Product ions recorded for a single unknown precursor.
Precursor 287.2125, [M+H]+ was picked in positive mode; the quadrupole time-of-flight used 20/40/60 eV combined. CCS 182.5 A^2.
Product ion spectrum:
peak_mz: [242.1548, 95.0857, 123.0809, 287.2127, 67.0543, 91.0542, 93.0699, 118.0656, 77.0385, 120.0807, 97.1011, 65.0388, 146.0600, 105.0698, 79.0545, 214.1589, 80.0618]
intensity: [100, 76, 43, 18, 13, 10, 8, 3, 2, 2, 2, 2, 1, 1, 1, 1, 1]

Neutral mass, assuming [M+H]+: 287.2125 - 1.0073 = 286.2052 Da.
The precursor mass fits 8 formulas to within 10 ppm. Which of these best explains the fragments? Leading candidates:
C15H27FN2O2 -1.5 ppm, 54%
C18H26N2O +2.5 ppm, 97%
C16H31O2P -3.3 ppm, 54%
C11H23FN8 +7.9 ppm, 44%
C15H30N2OS -9.3 ppm, 54%
Peak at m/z 242.1548: consistent with C16H20NO+ from C18H26N2O, impossible for C16H31O2P.
C18H26N2O explains the most fragment signal, so it is taken as the formula (+2.5 ppm, 7 rings plus double bonds).
Explained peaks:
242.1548 C16H20NO+, loss of dimethylamine or ethylamine (C2H7N)
123.0809 C8H11O+, loss of C10H16N2
95.0857 C7H11+, loss of C11H16N2O
91.0542 C7H7+, loss of C11H20N2O; benzyl/tropylium
67.0543 C5H7+, loss of C13H20N2O
Substructures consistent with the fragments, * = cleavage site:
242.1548 *Cc1ccc(CNC(=O)C23CCCCC2C3)cc1
123.0809 *C(=O)C12CCCCC1C2
95.0857 *C12CCCCC1C2
The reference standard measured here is N-({4-[(dimethylamino)methyl]phenyl}methyl)bicyclo[4.1.0]heptane-1-carboxamide, C18H26N2O, CN(C)Cc1ccc(CNC(=O)C23CCCCC2C3)cc1.
